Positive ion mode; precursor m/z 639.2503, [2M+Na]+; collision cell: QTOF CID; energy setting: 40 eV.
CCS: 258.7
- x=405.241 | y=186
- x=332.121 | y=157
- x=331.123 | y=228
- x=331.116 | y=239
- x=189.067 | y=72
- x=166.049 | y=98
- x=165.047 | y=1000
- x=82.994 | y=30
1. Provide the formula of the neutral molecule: C14H20N4O2S
2. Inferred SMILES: n1oc(C(C)(C)C)cc1NC(=O)NCC(C)c1nccs1
